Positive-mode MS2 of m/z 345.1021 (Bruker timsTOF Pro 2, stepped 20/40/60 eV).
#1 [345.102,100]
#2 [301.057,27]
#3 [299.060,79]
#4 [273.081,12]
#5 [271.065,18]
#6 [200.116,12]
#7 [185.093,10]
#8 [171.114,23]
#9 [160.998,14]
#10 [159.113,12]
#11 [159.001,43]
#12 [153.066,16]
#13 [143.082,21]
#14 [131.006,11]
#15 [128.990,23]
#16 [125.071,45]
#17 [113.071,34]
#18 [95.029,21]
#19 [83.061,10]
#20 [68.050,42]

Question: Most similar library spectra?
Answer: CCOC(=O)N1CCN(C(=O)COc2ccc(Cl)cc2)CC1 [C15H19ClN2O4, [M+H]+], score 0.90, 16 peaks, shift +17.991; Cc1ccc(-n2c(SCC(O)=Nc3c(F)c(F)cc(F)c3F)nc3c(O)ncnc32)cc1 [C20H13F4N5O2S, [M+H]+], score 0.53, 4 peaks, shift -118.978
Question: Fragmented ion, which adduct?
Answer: [M+H]+
Question: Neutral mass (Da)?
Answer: 344.0939
Question: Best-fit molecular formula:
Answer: C15H18ClFN2O4
Question: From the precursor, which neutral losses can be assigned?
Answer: C2H6O (ethanol) to 299.060
Question: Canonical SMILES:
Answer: CCOC(=O)N1CCN(C(=O)COc2ccc(F)cc2Cl)CC1
